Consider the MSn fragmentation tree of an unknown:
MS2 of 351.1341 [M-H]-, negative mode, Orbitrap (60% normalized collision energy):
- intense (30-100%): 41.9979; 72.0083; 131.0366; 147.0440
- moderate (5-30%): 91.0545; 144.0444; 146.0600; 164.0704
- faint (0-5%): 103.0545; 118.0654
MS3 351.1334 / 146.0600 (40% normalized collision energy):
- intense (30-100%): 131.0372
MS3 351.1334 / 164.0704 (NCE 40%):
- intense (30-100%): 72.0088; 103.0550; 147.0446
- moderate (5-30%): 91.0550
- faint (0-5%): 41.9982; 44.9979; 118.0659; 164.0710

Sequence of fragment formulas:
C20H19N2O4-, minus C11H11NO3 gives C9H8NO-
{"formula": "C20H20N2O4", "class": "Amino acids, peptides, and analogues", "name": "(2S)-2-))2-(5-methoxyindol-1-yl)acetyl(amino(-3-phenylpropanoic acid", "smiles": "O=C(O)C(Cc1ccccc1)NC(=O)Cn1ccc2cc(OC)ccc21"}
